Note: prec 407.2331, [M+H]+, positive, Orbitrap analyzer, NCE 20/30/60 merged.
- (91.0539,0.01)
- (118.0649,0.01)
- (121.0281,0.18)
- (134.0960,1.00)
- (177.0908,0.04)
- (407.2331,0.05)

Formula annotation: C25H30N2O3. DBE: 12. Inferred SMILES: CC(C)COc1ccc(C(=O)N(Cc2ccc(N(C)C)cc2)Cc2ccco2)cc1.
